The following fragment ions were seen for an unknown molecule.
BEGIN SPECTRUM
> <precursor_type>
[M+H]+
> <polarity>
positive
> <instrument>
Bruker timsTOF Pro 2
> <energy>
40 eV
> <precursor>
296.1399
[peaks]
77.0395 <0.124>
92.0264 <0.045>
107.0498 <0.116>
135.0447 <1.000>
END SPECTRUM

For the [M+H]+ case the neutral comes to 296.1399 - 1.0073 = 295.1326 Da.
formula_candidates=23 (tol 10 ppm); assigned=C17H17N3O2; error=+1.9 ppm; rdbe=11
How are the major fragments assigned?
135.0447 C8H7O2+, loss of C9H11N3; methylenedioxybenzyl or methoxybenzoyl
107.0498 C7H7O+, loss of C10H11N3O
77.0395 C6H5+, loss of C11H13N3O2; phenyl
Verdict: COc1ccc(C(=O)N(CCC#N)Cc2ccccn2)cc1 (formula C17H17N3O2).
